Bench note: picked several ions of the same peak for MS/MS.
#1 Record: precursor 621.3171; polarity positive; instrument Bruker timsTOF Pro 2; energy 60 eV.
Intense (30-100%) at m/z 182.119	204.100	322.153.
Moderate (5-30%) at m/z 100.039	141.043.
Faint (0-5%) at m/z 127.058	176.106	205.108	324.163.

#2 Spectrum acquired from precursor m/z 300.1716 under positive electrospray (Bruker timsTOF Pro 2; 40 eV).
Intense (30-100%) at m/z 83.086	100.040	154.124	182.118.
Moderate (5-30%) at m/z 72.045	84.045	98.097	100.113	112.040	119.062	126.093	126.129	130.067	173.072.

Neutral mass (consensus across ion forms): 299.1639 from 621.3171 as [2M+Na]+; 299.1643 from 300.1716 as [M+H]+
Determine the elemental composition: C17H21N3O2. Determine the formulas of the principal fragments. from the [M+H]+ precursor, 154.124 C9H16NO+, 126.093 C7H12NO+, 100.113 C6H14N+, 98.097 C6H12N+, 83.086 C6H11+. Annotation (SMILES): CC1(C)CCN(C(=O)CCc2nc(-c3ccccc3)no2)C1.
